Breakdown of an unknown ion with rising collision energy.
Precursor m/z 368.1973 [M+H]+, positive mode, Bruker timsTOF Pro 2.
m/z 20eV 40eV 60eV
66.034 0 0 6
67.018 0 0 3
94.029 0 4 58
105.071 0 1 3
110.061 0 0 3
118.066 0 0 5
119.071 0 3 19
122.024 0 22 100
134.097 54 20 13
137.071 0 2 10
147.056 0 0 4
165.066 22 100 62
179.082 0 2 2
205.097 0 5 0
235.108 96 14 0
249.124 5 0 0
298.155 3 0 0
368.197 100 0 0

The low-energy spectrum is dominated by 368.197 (C21H26N3O3+), the high-energy spectrum by 122.024 (C6H4NO2+).
{"fragments": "235.108 C12H15N2O3+, 165.066 C8H9N2O2+, 134.097 C9H12N+, 122.024 C6H4NO2+, 94.029 C5H4NO+", "formula": "C21H25N3O3", "smiles": "CN1CCN(C(=O)c2ccnc(OC3CCOC3)c2)C(c2ccccc2)C1"}
